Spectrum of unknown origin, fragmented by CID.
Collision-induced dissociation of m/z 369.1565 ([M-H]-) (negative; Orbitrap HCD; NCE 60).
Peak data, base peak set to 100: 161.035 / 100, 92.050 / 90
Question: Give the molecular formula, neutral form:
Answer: C19H22N4O4
Question: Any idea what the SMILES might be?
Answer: Cc1cc(C(=O)Nc2ccc(C(=O)N3CCC(C(=O)O)CC3)cc2)nn1C
